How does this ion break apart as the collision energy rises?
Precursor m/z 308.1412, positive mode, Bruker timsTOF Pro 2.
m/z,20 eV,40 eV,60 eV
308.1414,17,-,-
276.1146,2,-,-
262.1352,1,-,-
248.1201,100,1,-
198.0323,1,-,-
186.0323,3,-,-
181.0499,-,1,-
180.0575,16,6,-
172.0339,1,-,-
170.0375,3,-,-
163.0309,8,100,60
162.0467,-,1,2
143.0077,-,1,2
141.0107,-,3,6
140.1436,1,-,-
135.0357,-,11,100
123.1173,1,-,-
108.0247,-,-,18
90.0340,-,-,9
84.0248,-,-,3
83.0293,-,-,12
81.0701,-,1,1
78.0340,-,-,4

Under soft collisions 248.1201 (C13H15FN3O+) leads; under hard collisions 135.0357 (C7H4FN2+) leads.
Ion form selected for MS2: [M+H]+
Chemical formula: C15H18FN3O3
Please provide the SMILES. C(C)(C)(C)C(NC(=O)c1nc2ccccn2c1F)C(=O)OC
Name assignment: methyl (2S)-2-({3-fluoroimidazo[1,2-a]pyridin-2-yl}formamido)-3,3-dimethylbutanoate
